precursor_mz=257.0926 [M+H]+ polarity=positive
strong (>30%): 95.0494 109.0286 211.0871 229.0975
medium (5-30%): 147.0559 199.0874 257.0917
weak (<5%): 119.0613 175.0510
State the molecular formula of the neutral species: C14H12N2O3
Identify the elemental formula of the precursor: C14H13N2O3+
Q: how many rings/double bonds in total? 10
SMILES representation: c1(C(=O)N2CC(=O)Nc3ccccc32)occc1C
Which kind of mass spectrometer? Bruker timsTOF Pro 2
Energy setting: 20 eV
CCS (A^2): 153.9
